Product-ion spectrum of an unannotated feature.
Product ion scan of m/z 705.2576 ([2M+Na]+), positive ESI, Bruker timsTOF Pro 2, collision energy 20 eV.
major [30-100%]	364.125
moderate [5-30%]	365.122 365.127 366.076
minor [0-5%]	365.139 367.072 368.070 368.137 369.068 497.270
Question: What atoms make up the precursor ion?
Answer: C32H36F6N6NaO4+
Question: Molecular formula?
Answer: C16H18F3N3O2
Question: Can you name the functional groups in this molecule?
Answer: amide; benzene ring; pyrazole; trifluoromethyl
Question: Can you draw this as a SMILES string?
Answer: CC(C)Oc1ccc(C(=O)NCc2cnn(CC(F)(F)F)c2)cc1
